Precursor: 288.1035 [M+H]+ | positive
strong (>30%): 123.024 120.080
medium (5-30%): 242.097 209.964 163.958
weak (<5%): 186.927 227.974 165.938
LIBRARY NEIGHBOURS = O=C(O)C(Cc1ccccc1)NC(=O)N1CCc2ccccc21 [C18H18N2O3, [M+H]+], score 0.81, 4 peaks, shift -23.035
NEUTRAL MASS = 287.0958
CANDIDATE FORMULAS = C10H22ClNO4S (+1.5 ppm), C16H14FNO3 (+1.6 ppm), C8H21N3O4S2 (-3.9 ppm); 17 CHNOPSFCl formulas within 5 ppm
FORMULA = C16H14FNO3
NEUTRAL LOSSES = CH2O2 (formic acid (or H2O + CO)) to 242.097
DIAGNOSTIC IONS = 120.080 = phenylalanine immonium
GROUPS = carboxylic acid, amide, benzene ring, aryl fluoride
SMILES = O=C(NC(Cc1ccccc1)C(=O)O)c1ccc(F)cc1
INSTRUMENT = Orbitrap ID-X
COLLISION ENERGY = 20% (normalized)
